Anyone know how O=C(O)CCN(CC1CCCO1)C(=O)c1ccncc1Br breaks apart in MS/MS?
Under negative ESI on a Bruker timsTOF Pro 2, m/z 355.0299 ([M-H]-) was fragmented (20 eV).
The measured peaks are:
78.9204 11% Br-
155.9459 25% C5H3BrN-
283.0089 100% C11H12BrN2O2-
355.0297 29% C14H16BrN2O4-
CCS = 172.0
